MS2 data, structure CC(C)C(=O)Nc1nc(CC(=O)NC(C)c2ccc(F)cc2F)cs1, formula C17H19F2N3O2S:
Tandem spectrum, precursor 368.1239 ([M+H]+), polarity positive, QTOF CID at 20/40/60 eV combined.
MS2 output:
#m/z, intensity [%], Annotation
75.023, 4, C6H3+
101.039, 28, C8H5+
113.017, 32, C4H5N2S+
121.045, 29, C8H6F+
141.012, 14, 
141.052, 100, C8H7F2+
158.039, 25, 
183.059, 10, 
211.054, 4, 
228.081, 56, 
230.077, 3, 
298.083, 4, C13H14F2N3OS+
368.125, 23, C17H20F2N3O2S+
CCS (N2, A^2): 192.4
